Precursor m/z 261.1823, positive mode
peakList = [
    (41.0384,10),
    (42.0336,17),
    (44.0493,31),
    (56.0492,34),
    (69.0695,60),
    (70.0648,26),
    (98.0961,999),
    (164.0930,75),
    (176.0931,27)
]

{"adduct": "[M+H]+", "candidate_formulas": "C13H20N6 (+0.3 ppm), C15H23F3 (-0.6 ppm), C10H21FN6O (-4.1 ppm)", "formula": "C13H20N6", "precursor_ion": "C13H21N6+", "fragments": "164.0930 C7H10N5+, 98.0961 C6H12N+, 69.0695 C5H9+, 56.0492 C3H6N+, 44.0493 C2H6N+", "smiles": "c1nc(N(C)CC2CCNCC2)c2cnn(C)c2n1", "instrument": "Orbitrap ID-X", "collision_energy": "NCE 60%"}
